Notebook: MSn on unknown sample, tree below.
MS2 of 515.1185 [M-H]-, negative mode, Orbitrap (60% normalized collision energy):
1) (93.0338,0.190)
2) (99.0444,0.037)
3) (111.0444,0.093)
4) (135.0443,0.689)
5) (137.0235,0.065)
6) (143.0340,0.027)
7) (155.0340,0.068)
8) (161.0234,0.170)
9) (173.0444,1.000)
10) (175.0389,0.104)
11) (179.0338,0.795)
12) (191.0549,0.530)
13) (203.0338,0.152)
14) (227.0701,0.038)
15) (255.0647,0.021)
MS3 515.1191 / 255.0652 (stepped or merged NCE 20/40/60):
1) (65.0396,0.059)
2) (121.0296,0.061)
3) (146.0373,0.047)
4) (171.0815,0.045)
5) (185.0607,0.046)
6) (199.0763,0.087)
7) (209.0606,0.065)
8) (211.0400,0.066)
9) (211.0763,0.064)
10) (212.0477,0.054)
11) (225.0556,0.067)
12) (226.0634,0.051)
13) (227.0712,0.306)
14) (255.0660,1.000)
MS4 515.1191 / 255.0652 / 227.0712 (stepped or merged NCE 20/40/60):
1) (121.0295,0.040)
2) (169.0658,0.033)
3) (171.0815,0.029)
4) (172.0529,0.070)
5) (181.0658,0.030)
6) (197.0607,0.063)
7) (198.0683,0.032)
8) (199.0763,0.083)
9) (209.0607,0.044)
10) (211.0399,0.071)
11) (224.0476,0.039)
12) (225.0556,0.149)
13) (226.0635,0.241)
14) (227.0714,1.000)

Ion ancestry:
C25H23O12-, minus C10H12O8 gives C15H11O4-, minus CO gives C14H11O3-
FORMULA	C25H24O12
CLASS	Organic oxygen compounds / Organooxygen compounds
SMILES	O=C(C=Cc1ccc(O)c(O)c1)OC1C(O)CC(OC(=O)C=Cc2ccc(O)c(O)c2)(C(=O)O)CC1O
NAME	1,4-Dicaffeoylquinic acid
